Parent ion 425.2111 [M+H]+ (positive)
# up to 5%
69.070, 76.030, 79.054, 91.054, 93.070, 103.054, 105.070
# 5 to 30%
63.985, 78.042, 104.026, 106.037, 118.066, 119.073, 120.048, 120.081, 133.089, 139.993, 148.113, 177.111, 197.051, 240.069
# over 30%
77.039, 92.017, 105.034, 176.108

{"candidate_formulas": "C21H32N2O5S (+1.5 ppm), C19H29ClF4N4 (+5.0 ppm), C12H31F3N8OS2 (+5.6 ppm), C27H27F3O (+5.7 ppm); 124 CHNOPSFCl formulas within 10 ppm", "formula": "C21H32N2O5S", "fragments": "176.108 C11H14NO+; 105.034 C7H5O+; 77.039 C6H5+", "smiles": "CCN(CC)S(=O)(=O)c1ccc(C(=O)OCC(=O)NC2CCCC(C)C2C)cc1", "name": "[(2,3-dimethylcyclohexyl)carbamoyl]methyl 4-(diethylsulfamoyl)benzoate", "instrument": "Bruker timsTOF Pro 2", "collision_energy": "60 eV", "ccs": "217.3"}
